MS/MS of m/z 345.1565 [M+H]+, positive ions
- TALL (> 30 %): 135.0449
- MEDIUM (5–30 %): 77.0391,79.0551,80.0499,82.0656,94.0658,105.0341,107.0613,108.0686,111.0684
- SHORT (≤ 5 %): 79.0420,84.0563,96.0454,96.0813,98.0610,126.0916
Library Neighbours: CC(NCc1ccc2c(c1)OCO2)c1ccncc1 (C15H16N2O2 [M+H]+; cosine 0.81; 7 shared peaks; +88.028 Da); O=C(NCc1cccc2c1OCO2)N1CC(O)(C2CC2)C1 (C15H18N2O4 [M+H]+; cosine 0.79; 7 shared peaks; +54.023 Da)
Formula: C17H20N4O4
Fragments: 135.0449 C8H7O2+; 108.0686 C6H8N2+; 107.0613 C6H7N2+; 105.0341 C7H5O+; 94.0658 C6H8N+; 80.0499 C5H6N+; 79.0551 C6H7+; 77.0391 C6H5+
Smiles: c1cc(CC(=O)N2CC(OC)C(c3cn(C)nn3)C2)cc2c1OCO2
Instrument: Bruker timsTOF Pro 2
Collision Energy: 60 eV
Ccs: 181.5
